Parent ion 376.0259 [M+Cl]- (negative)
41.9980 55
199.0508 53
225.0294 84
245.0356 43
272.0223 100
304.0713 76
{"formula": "C17H12ClN3O3", "precursor_ion": "C17H12Cl2N3O3-", "fragments": "304.0713 C17H10N3O3-, 272.0223 C13H7ClN3O2-, 41.9980 CNO-", "smiles": "O=C(Nc1ccc(NC(=O)c2ccco2)c(Cl)c1)c1cccnc1", "instrument": "Orbitrap ID-X", "collision_energy": "NCE 60"}
